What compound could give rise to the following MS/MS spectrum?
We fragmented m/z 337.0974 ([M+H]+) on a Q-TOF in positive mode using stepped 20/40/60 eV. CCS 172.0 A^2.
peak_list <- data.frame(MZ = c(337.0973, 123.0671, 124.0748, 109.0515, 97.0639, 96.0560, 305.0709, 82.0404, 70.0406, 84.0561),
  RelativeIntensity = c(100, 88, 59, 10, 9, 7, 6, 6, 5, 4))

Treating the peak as [M+H]+ leaves a neutral of 337.0974 - 1.0073 = 336.0901 Da.
Mass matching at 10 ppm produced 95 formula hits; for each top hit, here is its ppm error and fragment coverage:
C22H12N2O2 +0.7 ppm, 100%
C14H13F5N2O2 +1.2 ppm, 100%
C9H11F3N8O3 -1.5 ppm, 100%
C14H16N4O4S +2.7 ppm, 100%
Fragments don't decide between C14H16N4O4S and C22H12N2O2 here. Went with C14H16N4O4S (+2.7 ppm, RDBE 9).
Top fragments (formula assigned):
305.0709 C13H13N4O3S+, loss of methanol (CH4O)
123.0671 C5H7N4+, loss of C9H10O4S
109.0515 C4H5N4+, loss of C10H12O4S
96.0560 C4H6N3+, loss of C10H11NO4S
84.0561 C3H6N3+, loss of C11H11NO4S
82.0404 C3H4N3+, loss of C11H13NO4S
70.0406 C2H4N3+, loss of C12H13NO4S
Confirmed: COC(=O)c1cccc(S(=O)(=O)N2CCCn3ncnc32)c1C (C14H16N4O4S).
